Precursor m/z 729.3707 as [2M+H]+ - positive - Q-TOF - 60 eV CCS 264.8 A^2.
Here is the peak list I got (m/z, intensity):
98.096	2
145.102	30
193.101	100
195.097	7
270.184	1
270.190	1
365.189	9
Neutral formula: C19H28N2O3S
Give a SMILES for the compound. CS(=O)(=O)NCC1CCCCN1C(=O)Cc1ccc2c(c1)CCCC2
